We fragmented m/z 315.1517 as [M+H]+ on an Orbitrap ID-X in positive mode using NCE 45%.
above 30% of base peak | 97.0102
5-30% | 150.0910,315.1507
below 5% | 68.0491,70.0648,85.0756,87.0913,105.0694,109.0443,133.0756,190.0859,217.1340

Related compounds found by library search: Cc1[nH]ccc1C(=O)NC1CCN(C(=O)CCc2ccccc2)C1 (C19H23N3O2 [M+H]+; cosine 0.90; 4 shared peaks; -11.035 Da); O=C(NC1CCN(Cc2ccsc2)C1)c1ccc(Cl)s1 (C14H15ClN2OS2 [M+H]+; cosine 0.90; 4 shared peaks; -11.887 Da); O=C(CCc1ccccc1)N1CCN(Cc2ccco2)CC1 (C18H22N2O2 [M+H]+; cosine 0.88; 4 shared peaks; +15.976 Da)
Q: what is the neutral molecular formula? C18H22N2OS
Formula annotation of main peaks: 150.0910 C9H12NO+; 97.0102 C5H5S+; 85.0756 C4H9N2+
Q: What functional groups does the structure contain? amide, tertiary amine, benzene ring, pyrrolidine, thiophene
Canonical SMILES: Cc1cccc(CC(=O)NC2CCN(Cc3ccsc3)C2)c1
